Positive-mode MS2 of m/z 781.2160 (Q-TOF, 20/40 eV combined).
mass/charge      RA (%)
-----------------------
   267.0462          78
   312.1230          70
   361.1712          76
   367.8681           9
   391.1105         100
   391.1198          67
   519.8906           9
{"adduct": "[2M+H]+", "neutral_mass": "390.1050", "formula": "C19H19FN2O4S", "smiles": "COc1cc(Cc2noc(C(F)Cc3ccccc3)n2)ccc1S(C)(=O)=O"}
